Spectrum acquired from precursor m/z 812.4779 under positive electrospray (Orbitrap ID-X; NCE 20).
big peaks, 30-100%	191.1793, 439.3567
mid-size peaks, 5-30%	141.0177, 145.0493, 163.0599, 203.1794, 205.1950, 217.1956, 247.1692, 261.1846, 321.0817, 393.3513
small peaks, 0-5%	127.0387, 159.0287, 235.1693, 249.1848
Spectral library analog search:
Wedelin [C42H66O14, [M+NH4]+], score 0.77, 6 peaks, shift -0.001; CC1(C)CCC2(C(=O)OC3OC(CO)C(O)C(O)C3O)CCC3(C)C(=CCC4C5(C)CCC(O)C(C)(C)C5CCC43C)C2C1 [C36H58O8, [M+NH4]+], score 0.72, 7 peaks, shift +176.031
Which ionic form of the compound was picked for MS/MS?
[M+NH4]+
What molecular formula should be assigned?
C42H66O14
What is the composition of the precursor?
C42H70NO14+
Peak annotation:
439.3567 C30H47O2+; 247.1692 C16H23O2+; 205.1950 C15H25+; 191.1793 C14H23+; 145.0493 C6H9O4+
Where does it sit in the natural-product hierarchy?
Terpenoids / Triterpenoids / Oleanane triterpenoids
Which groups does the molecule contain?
carboxylic acid; alcohol; glycoside
Output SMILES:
CC1(C)CCC2(C(=O)O)CCC3(C)C(=CCC4C5(C)CCC(OC6OC(C(=O)O)C(O)C(O)C6OC6OC(CO)C(O)C(O)C6O)C(C)(C)C5CCC43C)C2C1
Assigned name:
Zingibroside R1
Most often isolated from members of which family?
Araliaceae
